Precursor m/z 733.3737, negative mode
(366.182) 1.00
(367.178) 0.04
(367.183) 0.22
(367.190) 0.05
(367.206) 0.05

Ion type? [2M-H]-. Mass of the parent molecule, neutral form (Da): 367.1896. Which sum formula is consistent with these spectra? C21H25N3O3. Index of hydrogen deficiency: 11. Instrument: Bruker timsTOF Pro 2. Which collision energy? 40 eV. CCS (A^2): 272.2.
